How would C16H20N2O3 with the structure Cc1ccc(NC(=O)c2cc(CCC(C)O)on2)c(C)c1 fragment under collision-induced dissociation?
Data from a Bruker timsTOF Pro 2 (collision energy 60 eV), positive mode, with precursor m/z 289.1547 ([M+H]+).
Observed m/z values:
m/z (Th), rel. int.
120.082, 1.000
77.039, 0.928
106.065, 0.348
103.054, 0.343
79.054, 0.341
145.077, 0.309
91.054, 0.289
105.070, 0.236
68.014, 0.122
93.070, 0.088
105.057, 0.082
92.049, 0.081
159.092, 0.080
168.068, 0.073
80.049, 0.070
144.069, 0.070
118.067, 0.062
119.074, 0.050
143.062, 0.044
Collision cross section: 174.4
